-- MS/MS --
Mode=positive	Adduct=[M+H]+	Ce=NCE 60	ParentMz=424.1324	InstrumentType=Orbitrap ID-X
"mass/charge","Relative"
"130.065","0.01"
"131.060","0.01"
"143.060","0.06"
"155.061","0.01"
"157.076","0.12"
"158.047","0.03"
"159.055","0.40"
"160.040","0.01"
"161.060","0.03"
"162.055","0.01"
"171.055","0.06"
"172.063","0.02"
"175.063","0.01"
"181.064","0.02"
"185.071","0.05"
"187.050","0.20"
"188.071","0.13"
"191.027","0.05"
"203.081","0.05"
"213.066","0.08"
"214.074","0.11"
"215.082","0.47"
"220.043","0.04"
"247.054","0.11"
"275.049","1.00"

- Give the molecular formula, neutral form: C22H21N3O4S
- Assigned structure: Cc1ccc(NC(=O)CSc2nccn(-c3ccc4c(c3)OCCO4)c2=O)c(C)c1
